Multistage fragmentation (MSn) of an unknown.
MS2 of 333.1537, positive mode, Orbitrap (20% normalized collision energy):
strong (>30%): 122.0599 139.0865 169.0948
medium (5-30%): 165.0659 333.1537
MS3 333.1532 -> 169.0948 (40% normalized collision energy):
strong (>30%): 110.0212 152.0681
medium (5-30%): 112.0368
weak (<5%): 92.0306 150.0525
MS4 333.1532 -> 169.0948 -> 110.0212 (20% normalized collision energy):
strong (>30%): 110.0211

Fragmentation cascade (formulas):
C14H20F3N4O2+ -(C8H8N2O2)-> C6H12F3N2+ -(C3H9N)-> C3H3F3N+
- What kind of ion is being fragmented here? [M+H]+
- Which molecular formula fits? C14H19F3N4O2
- Can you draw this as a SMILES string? Cc1c[nH]c(=O)c(CNC(=O)NC2CCN(CC(F)(F)F)C2)c1
